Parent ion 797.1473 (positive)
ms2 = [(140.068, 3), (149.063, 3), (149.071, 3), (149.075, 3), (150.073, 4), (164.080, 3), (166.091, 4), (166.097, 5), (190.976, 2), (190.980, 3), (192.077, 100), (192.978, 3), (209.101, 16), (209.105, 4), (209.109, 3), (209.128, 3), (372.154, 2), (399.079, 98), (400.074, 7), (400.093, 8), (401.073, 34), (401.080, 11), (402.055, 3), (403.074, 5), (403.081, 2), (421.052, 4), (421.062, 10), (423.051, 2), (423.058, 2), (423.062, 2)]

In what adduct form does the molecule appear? [2M+H]+
Mass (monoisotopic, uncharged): 398.0713
Write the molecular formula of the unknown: C17H17Cl2FN4O2
Which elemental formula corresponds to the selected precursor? C34H35Cl4F2N8O4+
Peak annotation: 399.079 C17H18Cl2FN4O2+, 166.097 C8H12N3O+, 149.071 C8H9N2O+
Which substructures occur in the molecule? urea; benzene ring; pyrimidine; aryl fluoride; aryl chloride
Propose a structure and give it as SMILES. CC(NC(=O)N1CCc2c(ncn(C)c2=O)C1)c1c(Cl)ccc(F)c1Cl
Which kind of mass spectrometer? Bruker timsTOF Pro 2
Energy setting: stepped 20/40/60 eV
